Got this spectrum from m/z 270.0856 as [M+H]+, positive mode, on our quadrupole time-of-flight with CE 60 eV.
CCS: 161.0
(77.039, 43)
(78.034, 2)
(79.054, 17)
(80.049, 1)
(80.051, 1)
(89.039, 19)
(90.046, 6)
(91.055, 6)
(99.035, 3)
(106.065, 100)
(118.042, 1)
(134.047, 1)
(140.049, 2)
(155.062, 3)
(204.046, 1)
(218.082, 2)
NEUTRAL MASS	269.0776
FORMULA	C12H10F3N3O
DIAGNOSTIC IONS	77.039 = phenyl
GROUPS	amide; benzene ring; pyrazole; trifluoromethyl
SMILES	NC(=O)c1ccc(Cn2ccc(C(F)(F)F)n2)cc1
